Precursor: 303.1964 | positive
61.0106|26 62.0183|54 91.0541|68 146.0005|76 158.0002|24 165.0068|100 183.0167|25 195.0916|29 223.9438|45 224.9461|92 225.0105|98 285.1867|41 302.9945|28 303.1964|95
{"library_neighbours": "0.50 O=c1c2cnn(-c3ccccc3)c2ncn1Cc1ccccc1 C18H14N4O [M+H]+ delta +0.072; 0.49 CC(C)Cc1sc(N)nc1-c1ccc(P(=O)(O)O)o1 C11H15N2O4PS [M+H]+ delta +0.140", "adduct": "[M+H]+", "neutral_mass": "302.1882", "formula": "C19H26O3", "instrument": "Orbitrap ID-X", "collision_energy": "NCE 20%"}
